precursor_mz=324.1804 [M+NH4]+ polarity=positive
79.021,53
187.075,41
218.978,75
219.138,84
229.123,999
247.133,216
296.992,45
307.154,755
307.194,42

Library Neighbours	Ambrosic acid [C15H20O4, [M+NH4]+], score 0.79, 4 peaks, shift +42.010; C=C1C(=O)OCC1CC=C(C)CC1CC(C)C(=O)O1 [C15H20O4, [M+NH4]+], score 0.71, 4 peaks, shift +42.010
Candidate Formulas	C17H22O5 (-0.5 ppm), C13H18F4N4 (-0.6 ppm), C10H22N6O3S (-2.7 ppm), C18H26S2 (-3.3 ppm), C14H23FO6 (-4.2 ppm); 15 CHNOPSFCl formulas within 5 ppm
Formula	C17H22O5
Fragments	307.154 C17H23O5+; 247.133 C15H19O3+; 229.123 C15H17O2+; 219.138 C14H19O2+; 187.075 C12H11O2+
Np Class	Terpenoids / Sesquiterpenoids
Name	(9a-hydroxy-3,8a-dimethyl-5-methylidene-2-oxo-4,4a,6,7,8,9-hexahydrobenzo[f][1]benzofuran-8-yl) acetate
Smiles	C=C1CCC(OC(C)=O)C2(C)CC3(O)OC(=O)C(C)=C3CC12
Main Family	Apiaceae
Instrument	Orbitrap ID-X
Collision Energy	NCE 15
